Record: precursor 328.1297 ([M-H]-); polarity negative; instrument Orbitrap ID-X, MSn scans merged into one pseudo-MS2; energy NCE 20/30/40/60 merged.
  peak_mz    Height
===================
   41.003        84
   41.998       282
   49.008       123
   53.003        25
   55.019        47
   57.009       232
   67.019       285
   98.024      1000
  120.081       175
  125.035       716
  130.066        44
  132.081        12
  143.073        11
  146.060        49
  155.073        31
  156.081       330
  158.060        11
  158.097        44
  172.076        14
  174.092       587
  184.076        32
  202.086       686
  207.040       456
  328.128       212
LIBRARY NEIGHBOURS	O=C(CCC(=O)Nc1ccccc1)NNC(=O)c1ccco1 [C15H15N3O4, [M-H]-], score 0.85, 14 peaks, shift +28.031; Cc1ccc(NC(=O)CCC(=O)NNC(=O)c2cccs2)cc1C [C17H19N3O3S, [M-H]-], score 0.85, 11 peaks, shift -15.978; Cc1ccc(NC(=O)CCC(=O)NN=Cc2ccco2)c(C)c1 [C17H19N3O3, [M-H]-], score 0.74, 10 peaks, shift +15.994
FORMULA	C17H19N3O4
FRAGMENTS	202.086 C12H12NO2-, 125.035 C5H5N2O2-, 98.024 C4H4NO2-
DIAGNOSTIC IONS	41.998 = cyanate
SMILES	c1ccc(C(=O)NNC(=O)CCC(=O)Nc2ccc(C)cc2C)o1
NAME	N-(2,4-dimethylphenyl)-4-[2-(2-furoyl)hydrazino]-4-oxobutanamide
